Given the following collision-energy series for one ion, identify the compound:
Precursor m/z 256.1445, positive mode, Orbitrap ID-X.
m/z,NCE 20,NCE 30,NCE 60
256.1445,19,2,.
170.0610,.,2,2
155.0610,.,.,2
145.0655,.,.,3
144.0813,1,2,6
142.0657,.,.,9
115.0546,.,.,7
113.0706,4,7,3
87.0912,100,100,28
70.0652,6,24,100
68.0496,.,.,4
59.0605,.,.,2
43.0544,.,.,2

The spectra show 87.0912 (C4H11N2+) as the strongest signal at low energy, with 70.0652 (C4H8N+) taking its place at high energy.
1. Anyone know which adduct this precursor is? [M+H]+
2. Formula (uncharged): C15H17N3O
3. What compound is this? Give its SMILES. O=C(Nc1cccc2ccccc12)NC1CCNC1
